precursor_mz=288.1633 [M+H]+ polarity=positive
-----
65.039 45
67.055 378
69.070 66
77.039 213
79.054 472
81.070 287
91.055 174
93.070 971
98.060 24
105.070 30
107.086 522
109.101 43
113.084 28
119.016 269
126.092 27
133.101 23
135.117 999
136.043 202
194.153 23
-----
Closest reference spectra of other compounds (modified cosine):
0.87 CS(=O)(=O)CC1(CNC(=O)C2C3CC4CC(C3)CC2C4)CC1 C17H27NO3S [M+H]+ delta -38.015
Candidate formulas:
C14H25NO3S (+1.8 ppm), C11H23F2NO5 (+5.6 ppm), C14H22FNO4 (+9.5 ppm); 11 CHNOPSFCl formulas within 10 ppm
Empirical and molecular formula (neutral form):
C14H25NO3S
Fragment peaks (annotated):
135.117 C10H15+, 107.086 C8H11+, 93.070 C7H9+
What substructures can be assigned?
amide; sulfone
Suggested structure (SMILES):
C1(CCCC(=O)NCC2CS(=O)(=O)C2)CCCCC1
MS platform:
Bruker timsTOF Pro 2
Which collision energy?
40 eV
CCS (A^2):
175.9
